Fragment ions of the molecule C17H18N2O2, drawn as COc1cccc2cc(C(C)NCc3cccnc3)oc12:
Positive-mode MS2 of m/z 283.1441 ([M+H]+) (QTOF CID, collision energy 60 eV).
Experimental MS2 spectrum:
strong (>30%): 80.049 [C5H6N+] 93.057 [C6H7N+] 94.065 [C6H8N+] 147.068 [C9H9NO+] 175.063 [C10H9NO2+]
medium (5-30%): 77.038 [C6H5+] 91.055 [C7H7+] 92.050 [C6H6N+] 115.054 [C9H7+] 118.066 [C8H8N+] 160.052 [C10H8O2+]
CCS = 157.8
